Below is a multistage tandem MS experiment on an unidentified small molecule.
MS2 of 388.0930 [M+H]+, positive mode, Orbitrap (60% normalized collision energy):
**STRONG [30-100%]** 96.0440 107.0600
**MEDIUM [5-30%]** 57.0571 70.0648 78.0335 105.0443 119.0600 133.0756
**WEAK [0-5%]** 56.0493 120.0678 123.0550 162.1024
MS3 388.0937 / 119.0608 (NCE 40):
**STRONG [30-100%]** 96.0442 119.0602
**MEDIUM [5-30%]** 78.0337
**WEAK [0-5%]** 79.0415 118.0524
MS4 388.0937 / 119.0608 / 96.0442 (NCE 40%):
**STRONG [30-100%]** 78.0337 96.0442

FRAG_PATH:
C16H17F3N3O3S+, minus C9H10F3NO3S gives C7H7N2+
Question: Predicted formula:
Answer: C16H16F3N3O3S
Question: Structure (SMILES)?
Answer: CN(C1CN(c2ccccn2)C1)S(=O)(=O)c1ccccc1OC(F)(F)F
